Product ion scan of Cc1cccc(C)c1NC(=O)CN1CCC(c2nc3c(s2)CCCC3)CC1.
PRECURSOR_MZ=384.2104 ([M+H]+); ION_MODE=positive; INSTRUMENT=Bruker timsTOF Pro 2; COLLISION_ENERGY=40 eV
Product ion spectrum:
  384.211:0.087 C22H30N3OS+
  237.125:0.058
  235.127:0.878 C13H19N2S+
  206.101:0.037 C12H16NS+
  194.080:0.047
  192.085:1.000 C11H14NS+
  140.054:0.124 C7H10NS+
  120.082:0.036 C8H10N+
  96.081:0.800 C6H10N+
  70.066:0.032 C4H8N+
CCS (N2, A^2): 196.5
